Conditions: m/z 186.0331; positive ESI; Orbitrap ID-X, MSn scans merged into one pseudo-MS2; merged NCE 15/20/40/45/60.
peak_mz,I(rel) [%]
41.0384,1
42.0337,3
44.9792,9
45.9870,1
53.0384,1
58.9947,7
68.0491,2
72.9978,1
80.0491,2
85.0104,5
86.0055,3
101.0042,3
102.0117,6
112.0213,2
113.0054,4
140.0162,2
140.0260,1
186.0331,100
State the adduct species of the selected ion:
[M+H]+
Formula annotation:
C6H7N3O2S
Exercise: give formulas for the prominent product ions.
102.0117 C2H4N3S+; 58.9947 C2H3S+; 44.9792 CHS+
Write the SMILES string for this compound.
O=C(O)C1CSc2cnnn2C1
Assigned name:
5H,6H,7H-[1,2,3]triazolo[4,3-b][1,3]thiazine-6-carboxylic acid
